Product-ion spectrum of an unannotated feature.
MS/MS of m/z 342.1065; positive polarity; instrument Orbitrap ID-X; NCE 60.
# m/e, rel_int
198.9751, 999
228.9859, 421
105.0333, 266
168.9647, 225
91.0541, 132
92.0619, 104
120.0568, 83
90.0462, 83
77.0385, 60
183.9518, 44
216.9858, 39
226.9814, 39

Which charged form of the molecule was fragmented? [M+H]+. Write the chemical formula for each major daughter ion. 228.9859 C9H10BrO2+, 198.9751 C8H8BrO+, 105.0333 C7H5O+. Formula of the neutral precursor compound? C16H24BrNO2. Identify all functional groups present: methoxy, secondary amine, benzene ring, aryl bromide. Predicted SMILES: COc1cc(OC)c(CNC2CCCCCC2)cc1Br.
